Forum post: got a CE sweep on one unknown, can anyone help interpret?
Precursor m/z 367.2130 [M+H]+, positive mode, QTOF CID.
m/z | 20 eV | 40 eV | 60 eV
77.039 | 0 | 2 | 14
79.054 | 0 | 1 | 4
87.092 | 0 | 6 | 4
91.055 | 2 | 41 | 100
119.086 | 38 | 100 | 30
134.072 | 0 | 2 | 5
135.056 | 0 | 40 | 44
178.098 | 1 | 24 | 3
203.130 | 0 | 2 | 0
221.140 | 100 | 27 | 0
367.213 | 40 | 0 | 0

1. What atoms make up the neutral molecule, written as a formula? C21H26N4O2
2. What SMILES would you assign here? CC(C)(C(=O)N1CCN(C(=O)c2cc(C3CC3)[nH]n2)CC1)c1ccccc1
